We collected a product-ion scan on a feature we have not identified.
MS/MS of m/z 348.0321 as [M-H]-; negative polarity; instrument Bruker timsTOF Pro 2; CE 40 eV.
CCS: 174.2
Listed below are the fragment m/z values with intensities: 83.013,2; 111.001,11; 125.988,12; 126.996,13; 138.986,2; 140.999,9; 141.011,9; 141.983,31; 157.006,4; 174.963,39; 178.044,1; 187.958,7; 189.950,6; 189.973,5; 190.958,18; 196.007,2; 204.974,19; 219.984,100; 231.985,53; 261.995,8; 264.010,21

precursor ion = C13H15ClNO6S-
formula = C13H16ClNO6S
groups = carboxylic acid; methoxy; sulfonamide; benzene ring; morpholine; aryl chloride
smiles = COc1cc(Cl)ccc1S(=O)(=O)N1CCOC(CC(=O)O)C1
name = 2-[4-(4-chloro-2-methoxybenzenesulfonyl)morpholin-2-yl]acetic acid
